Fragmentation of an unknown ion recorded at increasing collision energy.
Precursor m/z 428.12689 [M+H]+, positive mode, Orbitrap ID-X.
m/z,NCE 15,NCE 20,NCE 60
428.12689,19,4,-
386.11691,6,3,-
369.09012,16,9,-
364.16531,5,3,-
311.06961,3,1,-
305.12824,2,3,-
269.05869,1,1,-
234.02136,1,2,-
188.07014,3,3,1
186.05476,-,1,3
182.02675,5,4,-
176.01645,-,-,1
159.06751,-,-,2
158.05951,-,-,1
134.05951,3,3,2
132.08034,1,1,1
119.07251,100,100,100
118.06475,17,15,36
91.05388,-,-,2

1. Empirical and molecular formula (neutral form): C21H21N3O5S
2. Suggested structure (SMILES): COc1ccc(-c2c(C)noc2NC(C)=O)cc1S(=O)(=O)N1CCc2ccccc21
3. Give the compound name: N-{4-[3-(2,3-DIHYDRO-1H-INDOLE-1-SULFONYL)-4-METHOXYPHENYL]-3-METHYL-1,2-OXAZOL-5-YL}ACETAMIDE
